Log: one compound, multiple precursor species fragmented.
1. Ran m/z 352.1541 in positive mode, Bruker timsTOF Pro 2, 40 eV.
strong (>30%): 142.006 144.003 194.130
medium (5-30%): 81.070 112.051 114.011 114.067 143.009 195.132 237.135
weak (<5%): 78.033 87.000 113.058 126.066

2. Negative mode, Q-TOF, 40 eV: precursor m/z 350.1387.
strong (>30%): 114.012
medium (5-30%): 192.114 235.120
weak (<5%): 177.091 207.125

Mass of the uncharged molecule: 351.1468 from 352.1541 as [M+H]+, 351.1460 from 350.1387 as [M-H]-.
Question: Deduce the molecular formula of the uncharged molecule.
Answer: C16H22ClN5O2
Question: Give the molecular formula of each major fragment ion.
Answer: from the [M-H]- precursor, 235.120 C11H15N4O2-; 192.114 C10H14N3O-; 114.012 C5H5ClN-
Question: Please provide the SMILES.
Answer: Cn1cc(Cl)cc1C(=O)NC1CCCCC1Cc1n[nH]c(=O)n1C
